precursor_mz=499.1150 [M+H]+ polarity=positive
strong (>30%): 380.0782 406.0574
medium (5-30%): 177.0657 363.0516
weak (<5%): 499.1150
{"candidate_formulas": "C23H17F3N6O2S (-1.7 ppm), C12H22F4N8O5S2 (-2.7 ppm), C21H19FN8O2S2 (+4.2 ppm), C11H23F5N4O10S (+4.5 ppm); 269 CHNOPSFCl formulas within 5 ppm", "formula": "C23H17F3N6O2S", "precursor_ion": "C23H18F3N6O2S+", "smiles": "O=C(CSc1nnc(-c2ccncc2)n1-c1cccc(C(F)(F)F)c1)NC(=O)Nc1ccccc1", "name": "N-phenyl-N'-[({5-(4-pyridinyl)-4-[3-(trifluoromethyl)phenyl]-4H-1,2,4-triazol-3-yl}sulfanyl)acetyl]urea", "instrument": "Orbitrap ID-X", "collision_energy": "20% (normalized)"}
